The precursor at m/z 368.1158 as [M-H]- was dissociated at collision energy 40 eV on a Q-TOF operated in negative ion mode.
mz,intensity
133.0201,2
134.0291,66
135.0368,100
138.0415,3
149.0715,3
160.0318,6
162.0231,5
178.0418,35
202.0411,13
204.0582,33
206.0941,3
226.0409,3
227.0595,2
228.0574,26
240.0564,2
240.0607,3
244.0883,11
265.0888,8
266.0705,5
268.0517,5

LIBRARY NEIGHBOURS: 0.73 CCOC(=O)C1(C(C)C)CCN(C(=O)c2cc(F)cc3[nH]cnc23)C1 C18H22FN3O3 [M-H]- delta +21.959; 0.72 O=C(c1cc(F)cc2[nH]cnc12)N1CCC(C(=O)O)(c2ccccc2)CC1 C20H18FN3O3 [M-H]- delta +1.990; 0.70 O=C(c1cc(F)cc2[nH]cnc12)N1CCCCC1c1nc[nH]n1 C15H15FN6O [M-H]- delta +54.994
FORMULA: C18H16FN5O3
FRAGMENTS: 228.0574 C12H7FN3O-; 204.0582 C10H7FN3O-; 178.0418 C8H5FN3O-; 135.0368 C7H4FN2-; 134.0291 C7H3FN2-
SMILES: CNC(=O)c1ncoc1C1C2CC1N(C(=O)c1cc(F)cc3[nH]cnc13)C2
